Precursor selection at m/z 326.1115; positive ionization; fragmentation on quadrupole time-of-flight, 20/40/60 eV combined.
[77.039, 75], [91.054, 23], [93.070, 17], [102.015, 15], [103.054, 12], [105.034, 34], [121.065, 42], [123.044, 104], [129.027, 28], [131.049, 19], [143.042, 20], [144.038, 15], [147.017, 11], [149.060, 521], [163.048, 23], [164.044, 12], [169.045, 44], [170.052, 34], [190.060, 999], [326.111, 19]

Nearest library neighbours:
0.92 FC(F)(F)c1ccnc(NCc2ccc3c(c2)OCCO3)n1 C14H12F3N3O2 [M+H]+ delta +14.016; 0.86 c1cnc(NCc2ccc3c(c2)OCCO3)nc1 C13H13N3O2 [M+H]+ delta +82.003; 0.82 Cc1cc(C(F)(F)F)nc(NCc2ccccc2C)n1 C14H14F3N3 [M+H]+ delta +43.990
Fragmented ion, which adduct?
[M+H]+
Top-ranked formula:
C15H14F3N3O2
Diagnostic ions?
91.054 = benzyl/tropylium; 77.039 = phenyl
Degrees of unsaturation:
9
Groups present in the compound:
benzene ring, pyrimidine, trifluoromethyl
Propose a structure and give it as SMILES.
C1COc2cc(CN(C)c3nccc(C(F)(F)F)n3)ccc2O1
